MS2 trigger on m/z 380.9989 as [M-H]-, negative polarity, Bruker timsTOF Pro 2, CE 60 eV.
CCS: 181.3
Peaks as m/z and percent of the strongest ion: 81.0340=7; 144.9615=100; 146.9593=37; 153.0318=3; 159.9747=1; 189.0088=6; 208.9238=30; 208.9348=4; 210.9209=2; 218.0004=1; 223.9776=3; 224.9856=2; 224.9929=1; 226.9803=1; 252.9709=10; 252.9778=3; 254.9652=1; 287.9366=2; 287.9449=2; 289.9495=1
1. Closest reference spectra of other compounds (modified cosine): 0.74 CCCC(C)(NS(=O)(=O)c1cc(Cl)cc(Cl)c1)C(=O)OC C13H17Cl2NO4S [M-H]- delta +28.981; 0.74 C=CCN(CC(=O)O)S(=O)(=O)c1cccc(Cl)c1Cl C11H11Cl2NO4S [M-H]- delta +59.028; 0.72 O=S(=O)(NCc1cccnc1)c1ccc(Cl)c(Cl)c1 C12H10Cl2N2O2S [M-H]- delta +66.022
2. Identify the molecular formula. C15H12Cl2N4O2S
3. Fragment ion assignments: 208.9238 C6H3Cl2O2S-; 144.9615 C6H3Cl2-
4. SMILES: O=S(=O)(Nc1ccn(Cc2ccccn2)n1)c1cc(Cl)cc(Cl)c1
